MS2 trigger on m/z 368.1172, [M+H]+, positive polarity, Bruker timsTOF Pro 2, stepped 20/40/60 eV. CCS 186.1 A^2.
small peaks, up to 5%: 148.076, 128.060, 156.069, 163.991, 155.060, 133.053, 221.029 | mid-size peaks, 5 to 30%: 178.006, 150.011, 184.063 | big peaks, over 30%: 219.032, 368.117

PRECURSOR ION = C20H19ClN3O2+
FORMULA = C20H18ClN3O2
RDBE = 13
SMILES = COc1ccc2c(c1)CCN2C(=O)c1cn(C)nc1-c1ccccc1Cl
